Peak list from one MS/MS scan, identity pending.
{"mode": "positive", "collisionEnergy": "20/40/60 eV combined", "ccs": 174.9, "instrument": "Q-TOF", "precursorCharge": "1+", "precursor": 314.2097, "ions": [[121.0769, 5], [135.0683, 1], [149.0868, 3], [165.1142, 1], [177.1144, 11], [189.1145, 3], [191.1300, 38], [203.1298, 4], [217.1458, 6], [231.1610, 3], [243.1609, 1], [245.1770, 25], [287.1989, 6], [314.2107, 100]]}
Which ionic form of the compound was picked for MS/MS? [M+H]+
Exact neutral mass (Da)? 313.2015
Report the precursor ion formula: C16H24N7+
For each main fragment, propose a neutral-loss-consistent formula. 245.1770 C14H21N4+, 191.1300 C10H15N4+, 177.1144 C9H13N4+
Determine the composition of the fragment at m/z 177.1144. C9H13N4+
Product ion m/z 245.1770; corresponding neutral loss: C2H3N3
Molecular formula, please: C16H23N7
Total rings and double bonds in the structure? 9
List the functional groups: piperidine; pyrrolidine; pyrimidine
Structure, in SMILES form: c1nc(N2CCCC2)cc(N2CCCC(Cn3cncn3)C2)n1
